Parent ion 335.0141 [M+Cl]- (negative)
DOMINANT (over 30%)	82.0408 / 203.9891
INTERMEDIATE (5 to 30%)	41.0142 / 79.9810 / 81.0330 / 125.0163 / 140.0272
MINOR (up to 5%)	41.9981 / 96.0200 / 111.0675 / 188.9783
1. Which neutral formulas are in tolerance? C11H13ClN4O2S (-0.3 ppm), C19H9ClN2 (-2.4 ppm), C8H11ClF2N4O4 (+3.4 ppm); 34 CHNOPSFCl formulas within 5 ppm
2. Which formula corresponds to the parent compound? C11H13ClN4O2S
3. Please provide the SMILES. c1c(Cl)ccc(C)c1S(=O)(=O)NCCc1ncn[nH]1
4. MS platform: Orbitrap ID-X
5. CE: NCE 60%
